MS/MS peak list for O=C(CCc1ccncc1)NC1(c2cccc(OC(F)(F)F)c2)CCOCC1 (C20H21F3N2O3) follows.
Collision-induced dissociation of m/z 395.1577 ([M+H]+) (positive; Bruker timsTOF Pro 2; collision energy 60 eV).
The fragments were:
77.0393:3 93.0582:4 101.0393:3 103.0550:3 106.0657:100 109.0455:11 115.0550:4 121.0450:3 127.0549:6 128.0627:11 129.0704:15[C10H9+] 134.0564:4 141.0705:4 149.0769:5 175.0374:41[C8H6F3O+] 187.0372:18[C9H6F3O+] 189.0533:4[C9H8F3O+] 200.0449:6[C10H7F3O+] 215.0684:18[C11H10F3O+]
Collision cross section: 185.1
